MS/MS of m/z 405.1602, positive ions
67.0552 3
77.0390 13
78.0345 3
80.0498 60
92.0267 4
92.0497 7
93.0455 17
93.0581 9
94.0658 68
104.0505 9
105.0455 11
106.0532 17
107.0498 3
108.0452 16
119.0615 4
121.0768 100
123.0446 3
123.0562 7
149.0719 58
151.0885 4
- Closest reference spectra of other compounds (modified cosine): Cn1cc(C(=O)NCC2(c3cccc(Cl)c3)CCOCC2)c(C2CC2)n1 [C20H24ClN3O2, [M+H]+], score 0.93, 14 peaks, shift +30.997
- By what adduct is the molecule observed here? [M+H]+
- Proposed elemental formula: C19H24N4O4S
- Peaks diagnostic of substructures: 77.0390 = phenyl
- Structure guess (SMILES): COc1ccc(S(=O)(=O)N2CCN(C(=O)c3cn(C)nc3C3CC3)CC2)cc1
- Instrument: Bruker timsTOF Pro 2
- Which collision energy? 60 eV
- CCS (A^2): 197.8
